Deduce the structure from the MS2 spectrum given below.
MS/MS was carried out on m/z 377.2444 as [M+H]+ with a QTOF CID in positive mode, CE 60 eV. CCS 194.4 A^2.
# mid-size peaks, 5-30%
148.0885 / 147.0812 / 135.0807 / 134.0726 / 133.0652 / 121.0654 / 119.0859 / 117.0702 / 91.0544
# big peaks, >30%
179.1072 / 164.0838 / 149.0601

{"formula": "C21H32N2O4", "smiles": "C1N(CC(=O)NC(C)c2cc(OC)c(OC)cc2C)CCOC12CCCC2", "name": "N-[1-(4,5-dimethoxy-2-methylphenyl)ethyl]-2-{6-oxa-9-azaspiro[4.5]decan-9-yl}acetamide"}
